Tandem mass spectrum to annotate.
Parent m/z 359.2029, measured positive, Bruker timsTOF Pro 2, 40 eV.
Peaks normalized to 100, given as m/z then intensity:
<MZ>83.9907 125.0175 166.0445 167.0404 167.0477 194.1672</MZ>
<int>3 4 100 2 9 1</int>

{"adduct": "[M+H]+", "formula": "C18H26N6S", "smiles": "Cc1nn2c(CN3CCCCCC3c3c(C)n[nH]c3C)c(C)nc2s1"}
